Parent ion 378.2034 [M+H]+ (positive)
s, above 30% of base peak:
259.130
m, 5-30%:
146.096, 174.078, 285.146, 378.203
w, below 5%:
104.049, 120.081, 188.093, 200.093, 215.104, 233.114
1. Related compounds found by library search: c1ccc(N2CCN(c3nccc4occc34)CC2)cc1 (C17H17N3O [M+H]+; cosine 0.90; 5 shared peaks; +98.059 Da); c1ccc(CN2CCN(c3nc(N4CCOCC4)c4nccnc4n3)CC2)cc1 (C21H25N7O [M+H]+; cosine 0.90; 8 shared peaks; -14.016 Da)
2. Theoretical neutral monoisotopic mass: 377.1964
3. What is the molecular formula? C20H23N7O
4. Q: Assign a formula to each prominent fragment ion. 285.146 C14H17N6O+; 259.130 C12H15N6O+; 215.104 C10H11N6+; 188.093 C9H10N5+; 174.078 C8H8N5+; 146.096 C10H12N+; 104.049 C7H6N+
5. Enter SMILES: C1CN(c2ccccc2)CCN1c1nc(N2CCOCC2)c2nccnc2n1
6. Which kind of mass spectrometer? Orbitrap ID-X
7. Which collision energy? NCE 45
